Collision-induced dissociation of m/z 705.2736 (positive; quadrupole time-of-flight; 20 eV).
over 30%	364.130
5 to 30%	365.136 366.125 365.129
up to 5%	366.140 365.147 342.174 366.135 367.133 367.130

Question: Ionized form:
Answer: [2M+Na]+
Question: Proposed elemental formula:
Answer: C15H23N3O4S
Question: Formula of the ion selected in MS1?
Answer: C30H46N6NaO8S2+
Question: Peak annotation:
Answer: 364.130 C15H23N3NaO4S+
